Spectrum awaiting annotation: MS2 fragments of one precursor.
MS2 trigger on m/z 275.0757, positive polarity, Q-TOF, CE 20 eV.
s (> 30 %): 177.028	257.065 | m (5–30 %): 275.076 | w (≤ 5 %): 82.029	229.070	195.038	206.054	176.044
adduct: [M+H]+
neutral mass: 274.0678
precursor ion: C10H10F3N4O2+
neutral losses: H2O (water) to 257.065
formula: C10H9F3N4O2
rdbe: 7
smiles: O=C(NCc1ccon1)c1ccn(CC(F)(F)F)n1
name: N-[(1,2-oxazol-3-yl)methyl]-1-(2,2,2-trifluoroethyl)-1H-pyrazole-3-carboxamide
